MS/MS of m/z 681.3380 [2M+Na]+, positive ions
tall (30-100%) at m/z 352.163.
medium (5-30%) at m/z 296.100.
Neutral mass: 329.1739
What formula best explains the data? C18H23N3O3
Translate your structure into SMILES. CCC(C)c1cc(C(=O)NCCNC(=O)c2cccc(C)c2)on1
Which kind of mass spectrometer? Bruker timsTOF Pro 2
CE: 40 eV
CCS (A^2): 271.5
